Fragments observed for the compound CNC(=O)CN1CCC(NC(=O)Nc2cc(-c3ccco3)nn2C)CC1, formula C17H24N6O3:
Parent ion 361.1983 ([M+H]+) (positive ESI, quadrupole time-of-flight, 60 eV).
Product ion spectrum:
190.0619/15.4(C9H8N3O2+) 162.0675/65.1(C8H8N3O+)
139.0872/100.0(C7H11N2O+) 135.0555/20.1(C7H7N2O+)
121.0407/38.5(C6H5N2O+) 119.0610/30.2(C7H7N2+)
96.0811/36.7(C6H10N+) 92.0498/27.4(C6H6N+)
